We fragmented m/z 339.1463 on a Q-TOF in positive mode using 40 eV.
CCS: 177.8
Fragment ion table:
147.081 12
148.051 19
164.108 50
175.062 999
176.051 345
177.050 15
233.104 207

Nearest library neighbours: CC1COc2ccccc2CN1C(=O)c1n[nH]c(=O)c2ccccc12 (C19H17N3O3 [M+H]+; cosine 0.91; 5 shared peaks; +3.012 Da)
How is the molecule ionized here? [M+H]+
Formula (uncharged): C18H18N4O3
Identify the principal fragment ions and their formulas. 233.104 C11H13N4O2+; 175.062 C8H7N4O+; 164.108 C10H14NO+
Predicted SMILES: CC1COc2ccccc2CN1C(=O)c1cnc2c(cnn2C)c1O
